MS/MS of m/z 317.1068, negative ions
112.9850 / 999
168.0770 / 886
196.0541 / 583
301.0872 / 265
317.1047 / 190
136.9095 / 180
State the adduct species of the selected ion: [M-H]-
Monoisotopic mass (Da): 318.1150
Neutral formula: C15H18N4O2S
Key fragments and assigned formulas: 301.0872 C15H15N3O2S-, 196.0541 C8H10N3OS-
Q: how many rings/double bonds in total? 9
What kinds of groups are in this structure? ketone, thioether, benzene ring
Inferred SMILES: CC(C)(C)c1nnc(SCC(=O)c2ccccc2)n(N)c1=O
Instrument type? Orbitrap ID-X
Collision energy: NCE 20%
